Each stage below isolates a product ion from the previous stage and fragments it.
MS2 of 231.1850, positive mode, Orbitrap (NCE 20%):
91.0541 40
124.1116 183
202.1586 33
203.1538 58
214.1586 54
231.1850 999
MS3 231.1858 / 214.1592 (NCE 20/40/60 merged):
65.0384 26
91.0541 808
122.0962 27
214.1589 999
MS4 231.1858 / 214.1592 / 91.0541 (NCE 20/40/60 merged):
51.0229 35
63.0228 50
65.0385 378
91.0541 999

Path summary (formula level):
C15H23N2+, minus H3N gives C15H20N+, minus C8H13N gives C7H7+
{"adduct": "[M+H]+", "formula": "C15H22N2", "smiles": "c1ccc(CN2CCCCC23CCNC3)cc1"}
